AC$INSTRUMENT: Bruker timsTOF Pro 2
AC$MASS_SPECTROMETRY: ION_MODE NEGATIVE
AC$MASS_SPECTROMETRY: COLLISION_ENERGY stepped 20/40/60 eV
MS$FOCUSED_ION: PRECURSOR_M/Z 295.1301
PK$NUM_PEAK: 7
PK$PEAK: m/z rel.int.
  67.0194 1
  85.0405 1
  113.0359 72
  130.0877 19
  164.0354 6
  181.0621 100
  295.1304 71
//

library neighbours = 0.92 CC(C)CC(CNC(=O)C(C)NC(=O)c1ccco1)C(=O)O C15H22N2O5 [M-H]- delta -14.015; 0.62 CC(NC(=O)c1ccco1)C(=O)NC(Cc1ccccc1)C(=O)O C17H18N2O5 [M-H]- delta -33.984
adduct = [M-H]-
neutral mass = 296.1372
formula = C14H20N2O5
precursor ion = C14H19N2O5-
fragments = 181.0621 C8H9N2O3-, 130.0877 C6H12NO2-, 113.0359 C4H5N2O2-
smiles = CCCC(CNC(=O)C(C)NC(=O)c1ccco1)C(=O)O
